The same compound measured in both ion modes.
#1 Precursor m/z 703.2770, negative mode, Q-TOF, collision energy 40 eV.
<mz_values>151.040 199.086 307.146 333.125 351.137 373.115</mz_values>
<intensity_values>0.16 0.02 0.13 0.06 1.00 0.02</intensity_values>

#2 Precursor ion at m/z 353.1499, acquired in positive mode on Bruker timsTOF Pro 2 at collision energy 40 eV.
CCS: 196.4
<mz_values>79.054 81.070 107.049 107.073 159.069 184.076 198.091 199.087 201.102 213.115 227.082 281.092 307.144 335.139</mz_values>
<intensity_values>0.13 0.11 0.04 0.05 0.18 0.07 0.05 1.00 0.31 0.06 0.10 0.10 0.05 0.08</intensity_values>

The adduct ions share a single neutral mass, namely 352.1421 from 703.2770 as [2M-H]-; 352.1426 from 353.1499 as [M+H]+.
Q: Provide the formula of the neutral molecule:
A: C20H20N2O4
Q: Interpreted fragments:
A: from the [2M-H]- precursor, 351.137 C20H19N2O4-; 333.125 C20H17N2O3-; 307.146 C19H19N2O2-; 151.040 C8H7O3-
Q: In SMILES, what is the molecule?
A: Cc1cc(NC(=O)C2CC=CCC2C(=O)O)ccc1Oc1cccnc1
